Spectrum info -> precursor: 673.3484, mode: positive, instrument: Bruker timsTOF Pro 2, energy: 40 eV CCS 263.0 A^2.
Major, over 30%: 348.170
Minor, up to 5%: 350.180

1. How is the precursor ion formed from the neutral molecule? [2M+Na]+
2. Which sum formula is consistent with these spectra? C19H23N3O2
